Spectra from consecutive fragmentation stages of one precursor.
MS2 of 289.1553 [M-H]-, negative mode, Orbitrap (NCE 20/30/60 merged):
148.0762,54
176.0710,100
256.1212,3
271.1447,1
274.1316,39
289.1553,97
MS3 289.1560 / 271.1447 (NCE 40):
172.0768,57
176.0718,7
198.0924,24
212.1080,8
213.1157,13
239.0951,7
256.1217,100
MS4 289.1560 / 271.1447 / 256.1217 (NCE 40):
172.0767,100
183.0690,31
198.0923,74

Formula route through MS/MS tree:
C16H21N2O3-, minus H2O gives C16H19N2O2-, minus CH3 gives C15H16N2O2-
Q: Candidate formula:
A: C16H22N2O3
Q: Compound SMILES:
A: Cc1c(OC)cc(C)c(NC(=O)C2CCCC(=O)N2)c1C
